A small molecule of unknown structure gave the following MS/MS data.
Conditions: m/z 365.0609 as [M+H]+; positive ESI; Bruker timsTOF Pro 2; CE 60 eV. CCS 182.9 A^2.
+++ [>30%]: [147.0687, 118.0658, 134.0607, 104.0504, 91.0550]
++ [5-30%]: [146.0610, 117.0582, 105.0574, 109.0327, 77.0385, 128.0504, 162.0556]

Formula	C16H13FN2O5S
Smiles	c1c(C(=O)O)ccc(F)c1NS(=O)(=O)c1ccc2c(c1)CCC(=O)N2
